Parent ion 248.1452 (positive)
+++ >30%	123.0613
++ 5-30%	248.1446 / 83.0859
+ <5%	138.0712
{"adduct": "[M+H-H2O]+", "formula": "C15H20FNO2", "precursor_ion": "C15H19FNO+", "fragments": "123.0613 C8H8F+, 83.0859 C6H11+", "groups": "amide, alcohol, benzene ring, aryl fluoride", "smiles": "Cc1cc(CNC(=O)CC(C)(O)C2CC2)ccc1F", "name": "3-cyclopropyl-N-[(4-fluoro-3-methylphenyl)methyl]-3-hydroxybutanamide", "instrument": "Bruker timsTOF Pro 2", "collision_energy": "20 eV", "ccs": "160.1"}
